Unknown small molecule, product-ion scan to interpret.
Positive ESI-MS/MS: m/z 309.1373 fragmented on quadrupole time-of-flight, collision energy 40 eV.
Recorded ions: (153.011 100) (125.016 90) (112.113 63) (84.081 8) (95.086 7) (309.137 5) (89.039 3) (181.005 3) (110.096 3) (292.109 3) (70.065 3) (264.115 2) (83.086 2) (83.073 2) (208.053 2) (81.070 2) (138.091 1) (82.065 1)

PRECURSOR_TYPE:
[M+H]+
Write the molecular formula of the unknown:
C16H21ClN2O2
Translate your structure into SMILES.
CC(N)C1CCCN(C(=O)C2Cc3cc(Cl)ccc3O2)C1
